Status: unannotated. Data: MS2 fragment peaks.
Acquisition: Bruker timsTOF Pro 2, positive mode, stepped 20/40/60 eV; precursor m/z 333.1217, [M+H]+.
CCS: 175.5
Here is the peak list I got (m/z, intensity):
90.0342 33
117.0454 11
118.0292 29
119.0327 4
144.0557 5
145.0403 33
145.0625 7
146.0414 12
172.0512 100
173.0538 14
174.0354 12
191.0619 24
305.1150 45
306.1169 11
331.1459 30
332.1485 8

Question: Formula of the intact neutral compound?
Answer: C16H12N8O
Question: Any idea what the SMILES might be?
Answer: O=C(Nc1cccc(-n2cnnn2)c1)c1ccc(-n2cncn2)cc1
